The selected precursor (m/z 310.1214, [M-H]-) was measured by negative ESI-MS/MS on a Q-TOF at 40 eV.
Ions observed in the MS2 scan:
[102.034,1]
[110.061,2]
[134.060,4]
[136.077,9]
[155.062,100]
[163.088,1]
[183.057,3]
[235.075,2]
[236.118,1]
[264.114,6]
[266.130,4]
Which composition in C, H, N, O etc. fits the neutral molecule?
C17H17N3O3
What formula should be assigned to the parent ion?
C17H16N3O3-
Tentative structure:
O=C(O)C1CCCCN1C(=O)c1cnc(-c2ccccc2)nc1
